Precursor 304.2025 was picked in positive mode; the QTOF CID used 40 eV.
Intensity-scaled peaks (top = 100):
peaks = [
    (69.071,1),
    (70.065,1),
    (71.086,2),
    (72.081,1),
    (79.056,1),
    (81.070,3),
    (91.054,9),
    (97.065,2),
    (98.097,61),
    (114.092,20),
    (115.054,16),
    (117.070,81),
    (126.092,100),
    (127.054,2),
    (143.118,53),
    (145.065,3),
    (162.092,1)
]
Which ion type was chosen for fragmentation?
[M+H]+
Deduce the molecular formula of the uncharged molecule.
C17H25N3O2
Translate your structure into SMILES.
C1(C(N)=O)CCC(C)N(C(=O)CCC(N)c2ccccc2)C1
